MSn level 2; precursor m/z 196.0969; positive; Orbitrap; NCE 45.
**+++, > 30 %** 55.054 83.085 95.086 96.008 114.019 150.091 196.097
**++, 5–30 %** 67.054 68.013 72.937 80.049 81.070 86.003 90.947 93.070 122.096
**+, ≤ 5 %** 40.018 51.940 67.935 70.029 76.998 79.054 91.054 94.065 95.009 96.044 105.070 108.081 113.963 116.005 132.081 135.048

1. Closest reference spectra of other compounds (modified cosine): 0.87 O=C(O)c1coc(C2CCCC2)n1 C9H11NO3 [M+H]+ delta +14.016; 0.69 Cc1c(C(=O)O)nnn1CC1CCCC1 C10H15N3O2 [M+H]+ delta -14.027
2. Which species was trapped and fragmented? [M+H]+
3. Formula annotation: C10H13NO3
4. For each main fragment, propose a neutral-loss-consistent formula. 150.091 C9H12NO+, 114.019 C4H4NO3+, 96.008 C4H2NO2+, 83.085 C6H11+, 55.054 C4H7+
5. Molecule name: 2-Cyclohexyl-oxazole-4-carboxylic acid
6. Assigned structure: O=C(O)c1coc(C2CCCCC2)n1
